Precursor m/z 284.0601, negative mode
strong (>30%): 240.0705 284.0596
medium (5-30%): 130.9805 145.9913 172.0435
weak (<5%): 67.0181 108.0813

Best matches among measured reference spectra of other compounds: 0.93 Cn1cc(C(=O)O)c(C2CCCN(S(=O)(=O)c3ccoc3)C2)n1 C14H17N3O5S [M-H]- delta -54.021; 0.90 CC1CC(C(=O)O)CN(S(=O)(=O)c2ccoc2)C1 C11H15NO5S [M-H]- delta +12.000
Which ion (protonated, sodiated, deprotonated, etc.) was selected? [M-H]-
Formula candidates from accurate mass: C12H15NO5S (+1.0 ppm), C7H16ClN5O3S (+4.0 ppm), C14H17Cl2NO (-4.7 ppm), C10H14F3NO3S (+9.6 ppm); 36 CHNOPSFCl formulas within 10 ppm
Provide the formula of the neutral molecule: C12H15NO5S
Deduce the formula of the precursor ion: C12H14NO5S-
Double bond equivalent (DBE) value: 6
Structure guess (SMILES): O=C(O)C12CCCC1CN(S(=O)(=O)c1ccoc1)C2
Instrument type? Bruker timsTOF Pro 2
Which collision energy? 20/40/60 eV combined
Collision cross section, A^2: 169.4
